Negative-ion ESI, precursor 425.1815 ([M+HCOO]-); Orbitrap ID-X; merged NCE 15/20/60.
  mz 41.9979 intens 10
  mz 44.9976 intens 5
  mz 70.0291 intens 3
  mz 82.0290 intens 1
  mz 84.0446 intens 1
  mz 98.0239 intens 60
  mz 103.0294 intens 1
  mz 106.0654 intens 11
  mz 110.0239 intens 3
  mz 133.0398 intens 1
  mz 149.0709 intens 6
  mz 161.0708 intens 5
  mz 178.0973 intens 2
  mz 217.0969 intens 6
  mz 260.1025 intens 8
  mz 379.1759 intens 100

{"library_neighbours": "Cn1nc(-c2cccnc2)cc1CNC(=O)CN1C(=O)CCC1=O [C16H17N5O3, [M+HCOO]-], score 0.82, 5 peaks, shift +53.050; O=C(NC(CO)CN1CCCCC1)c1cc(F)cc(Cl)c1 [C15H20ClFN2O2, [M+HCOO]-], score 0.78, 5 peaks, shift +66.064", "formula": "C21H24N4O3", "diagnostic_ions": "41.9979 = cyanate", "groups": "amide; lactam; benzene ring; pyridine", "smiles": "C1(=O)CC(C(=O)NCCC(=O)NCc2cccnc2)CN1Cc1ccccc1"}
